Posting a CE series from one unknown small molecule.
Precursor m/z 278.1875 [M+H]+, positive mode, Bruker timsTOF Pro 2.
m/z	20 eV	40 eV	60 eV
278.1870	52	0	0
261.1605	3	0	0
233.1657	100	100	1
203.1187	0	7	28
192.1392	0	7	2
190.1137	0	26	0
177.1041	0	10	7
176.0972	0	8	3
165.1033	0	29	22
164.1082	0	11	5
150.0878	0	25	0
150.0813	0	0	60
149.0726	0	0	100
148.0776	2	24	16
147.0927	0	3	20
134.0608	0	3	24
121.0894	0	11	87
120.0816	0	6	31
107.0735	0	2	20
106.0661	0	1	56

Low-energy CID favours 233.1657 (C14H21N2O+), whereas high-energy CID favours 149.0726 (C8H9N2O+).
{"formula": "C15H23N3O2", "name": "(2S)-3,3-dimethyl-2-{[6-(propan-2-yl)pyridin-3-yl]formamido}butanamide", "smiles": "C(N)(=O)C(NC(=O)c1ccc(C(C)C)nc1)C(C)(C)C"}
